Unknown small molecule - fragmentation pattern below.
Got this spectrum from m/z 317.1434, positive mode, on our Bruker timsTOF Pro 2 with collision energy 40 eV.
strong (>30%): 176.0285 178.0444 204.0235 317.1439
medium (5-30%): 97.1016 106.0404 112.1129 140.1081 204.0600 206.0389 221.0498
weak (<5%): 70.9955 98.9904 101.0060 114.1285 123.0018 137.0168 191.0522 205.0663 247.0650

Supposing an [M+H]+ ion, M works out to 317.1434 - 1.0073 = 316.1361 Da.
Against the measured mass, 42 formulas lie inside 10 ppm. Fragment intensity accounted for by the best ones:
C16H20N4OS +1.1 ppm, 99%
C13H18F2N4O3 +4.5 ppm, 97%
C18H21ClN2O +6.0 ppm, 90%
C9H17FN10S +6.0 ppm, 95%
The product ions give C16H20N4OS and C13H18F2N4O3 the same support; formula: C16H20N4OS (+1.1 ppm, RDBE 9).
Major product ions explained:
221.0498 C9H9N4OS+, loss of C7H12
206.0389 C9H8N3OS+, loss of C7H13N
204.0235 C9H6N3OS+, loss of C7H15N
178.0444 C8H8N3S+, loss of C8H13NO
176.0285 C8H6N3S+, loss of C8H15NO
140.1081 C8H14NO+, loss of C8H7N3S
97.1016 C7H13+, loss of C9H8N4OS
Confirmed: CCC1CCC(C)N1C(=O)c1sc(-c2ncccn2)nc1C (C16H20N4OS).
